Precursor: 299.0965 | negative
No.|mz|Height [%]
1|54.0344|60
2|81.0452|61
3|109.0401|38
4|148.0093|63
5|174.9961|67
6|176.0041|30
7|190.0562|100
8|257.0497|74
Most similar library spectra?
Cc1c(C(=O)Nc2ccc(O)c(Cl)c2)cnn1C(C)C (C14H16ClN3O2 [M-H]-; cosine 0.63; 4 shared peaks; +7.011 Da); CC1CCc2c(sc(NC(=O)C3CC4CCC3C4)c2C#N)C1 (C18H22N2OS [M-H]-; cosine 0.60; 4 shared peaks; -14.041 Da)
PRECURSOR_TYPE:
[M-H]-
Provide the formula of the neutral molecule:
C15H16N4OS
Top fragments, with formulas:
257.0497 C12H9N4OS-; 190.0562 C10H10N2S-; 174.9961 C8H3N2OS-; 148.0093 C7H4N2S-; 81.0452 C4H5N2-
Which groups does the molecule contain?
amide, nitrile, thiophene, pyrazole
Molecular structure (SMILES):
CC1CCc2c(sc(NC(=O)c3ccn(C)n3)c2C#N)C1
Record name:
N-(3-cyano-6-methyl-4,5,6,7-tetrahydro-1-benzothiophen-2-yl)-1-methyl-1H-pyrazole-3-carboxamide
Which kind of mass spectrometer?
Orbitrap ID-X
Energy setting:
NCE 60
